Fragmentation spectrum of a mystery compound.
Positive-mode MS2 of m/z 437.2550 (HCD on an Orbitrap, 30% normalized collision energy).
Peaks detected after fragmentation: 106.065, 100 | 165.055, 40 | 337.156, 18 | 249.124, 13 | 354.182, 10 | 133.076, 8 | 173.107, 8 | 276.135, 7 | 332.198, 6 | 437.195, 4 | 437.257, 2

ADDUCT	[M+H]+
NEUTRAL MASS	436.2474
FRAGMENTS	337.156 C20H21N2O3+, 332.198 C18H26N3O3+, 276.135 C14H18N3O3+, 249.124 C13H17N2O3+, 173.107 C11H13N2+, 165.055 C9H9O3+, 133.076 C8H9N2+, 106.065 C7H8N+
FORMULA	C25H32N4O3
RDBE	12
SMILES	COc1cccc(C(=O)N2CCC3(C2)NCc2ccccc2N=C3NC(C)(C)C)c1OC
